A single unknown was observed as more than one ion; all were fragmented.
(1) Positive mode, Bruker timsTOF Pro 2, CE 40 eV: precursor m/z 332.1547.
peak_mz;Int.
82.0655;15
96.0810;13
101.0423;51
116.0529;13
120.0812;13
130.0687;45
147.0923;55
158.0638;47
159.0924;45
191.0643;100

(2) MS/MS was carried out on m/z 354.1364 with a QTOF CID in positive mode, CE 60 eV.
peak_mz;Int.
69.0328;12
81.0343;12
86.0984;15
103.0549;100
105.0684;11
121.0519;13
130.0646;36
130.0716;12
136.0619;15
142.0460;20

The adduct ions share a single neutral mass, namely 331.1474 from 332.1547 as [M+H]+; 331.1472 from 354.1364 as [M+Na]+.
formula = C16H21N5OS
fragments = from the [M+Na]+ precursor, 103.0549 C8H7+, 86.0984 C5H12N+, 81.0343 C5H5O+, 69.0328 C4H5O+
smiles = n1nc(CSC2CCCCNC2=O)n(-c2c(C)cccc2C)n1
